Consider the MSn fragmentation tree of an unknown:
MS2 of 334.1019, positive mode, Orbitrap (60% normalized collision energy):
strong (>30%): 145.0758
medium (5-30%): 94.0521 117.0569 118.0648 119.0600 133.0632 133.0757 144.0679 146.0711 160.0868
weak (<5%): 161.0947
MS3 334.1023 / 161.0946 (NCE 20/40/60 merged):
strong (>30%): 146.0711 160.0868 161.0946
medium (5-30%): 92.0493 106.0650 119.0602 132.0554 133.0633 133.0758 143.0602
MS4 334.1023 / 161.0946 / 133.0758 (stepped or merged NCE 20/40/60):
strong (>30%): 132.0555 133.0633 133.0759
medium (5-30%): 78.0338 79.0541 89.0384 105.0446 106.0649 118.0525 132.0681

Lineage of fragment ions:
C16H17FN3O2S+, minus C7H6FO2S gives C9H11N3+, minus CH2N gives C8H9N2+
1. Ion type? [M+H]+
2. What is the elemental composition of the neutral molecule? C16H16FN3O2S
3. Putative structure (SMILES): Cc1cc(S(=O)(=O)N2C3CCC2c2cncnc2C3)ccc1F
